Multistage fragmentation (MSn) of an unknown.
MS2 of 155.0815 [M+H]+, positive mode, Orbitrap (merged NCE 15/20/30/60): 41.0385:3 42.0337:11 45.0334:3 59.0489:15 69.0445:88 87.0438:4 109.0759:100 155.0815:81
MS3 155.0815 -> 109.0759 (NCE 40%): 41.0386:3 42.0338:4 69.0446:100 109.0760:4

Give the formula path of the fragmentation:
C7H11N2O2+ -(CH2O2)-> C6H9N2+
1. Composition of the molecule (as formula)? C7H10N2O2
2. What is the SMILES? CC(C)(C(=O)O)n1cccn1
3. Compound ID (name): 2-methyl-2-(1H-pyrazol-1-yl)propanoic acid
